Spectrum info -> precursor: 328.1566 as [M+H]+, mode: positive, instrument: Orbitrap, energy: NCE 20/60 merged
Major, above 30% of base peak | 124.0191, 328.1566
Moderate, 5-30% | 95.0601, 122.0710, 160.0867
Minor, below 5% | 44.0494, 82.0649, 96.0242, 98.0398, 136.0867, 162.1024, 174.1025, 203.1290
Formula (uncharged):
C17H18FN5O
Assigned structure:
Cc1cc(N2CC3CN(C(=O)c4ccncc4F)CC3C2)ncn1
